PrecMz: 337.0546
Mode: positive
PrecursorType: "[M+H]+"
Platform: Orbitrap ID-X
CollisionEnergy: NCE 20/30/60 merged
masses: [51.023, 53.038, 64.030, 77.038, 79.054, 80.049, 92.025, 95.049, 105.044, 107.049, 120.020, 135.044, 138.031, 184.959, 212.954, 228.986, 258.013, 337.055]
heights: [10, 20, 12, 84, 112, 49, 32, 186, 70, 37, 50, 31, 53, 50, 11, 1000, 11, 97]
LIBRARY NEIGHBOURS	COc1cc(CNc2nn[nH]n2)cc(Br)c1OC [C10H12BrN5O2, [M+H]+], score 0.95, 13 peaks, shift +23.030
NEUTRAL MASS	336.0473
FORMULA	C15H17BrN2O2
DIAGNOSTIC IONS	107.049 = hydroxybenzyl, 77.038 = phenyl
SMILES	COc1cc(CNCc2ccncc2)cc(Br)c1OC
